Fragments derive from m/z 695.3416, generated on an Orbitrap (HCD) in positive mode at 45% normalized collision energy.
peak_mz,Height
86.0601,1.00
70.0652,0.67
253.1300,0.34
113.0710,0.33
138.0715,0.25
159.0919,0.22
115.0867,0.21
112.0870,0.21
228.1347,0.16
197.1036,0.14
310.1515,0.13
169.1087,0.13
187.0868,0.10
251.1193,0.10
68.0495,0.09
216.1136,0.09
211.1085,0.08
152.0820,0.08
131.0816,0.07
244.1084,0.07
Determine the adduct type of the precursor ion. [M+H]+. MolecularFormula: C33H43FN10O6. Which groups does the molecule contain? amide, alcohol, primary amine, guanidine, benzene ring, indole, pyrrolidine. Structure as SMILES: NC(=O)C(Cc1c[nH]c2ccccc12)NC(=O)CNC(=O)C(CCCN=C(N)N)NC(=O)C1CC(O)CN1C(=O)C(N)Cc1ccc(F)cc1. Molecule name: Nemifitide.
